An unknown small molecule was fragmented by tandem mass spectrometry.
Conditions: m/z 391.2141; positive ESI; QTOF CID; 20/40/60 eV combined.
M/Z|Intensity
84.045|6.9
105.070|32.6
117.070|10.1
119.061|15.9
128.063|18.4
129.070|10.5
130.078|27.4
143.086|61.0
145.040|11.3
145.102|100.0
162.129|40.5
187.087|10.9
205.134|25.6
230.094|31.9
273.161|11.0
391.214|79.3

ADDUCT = [M+H]+
NEUTRAL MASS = 390.2056
PRECURSOR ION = C23H27N4O2+
FORMULA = C23H26N4O2
RDBE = 13
SMILES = Cc1ccc(CC2CN(C(=O)NCC(C)c3nc(-c4ccccc4)no3)C2)cc1
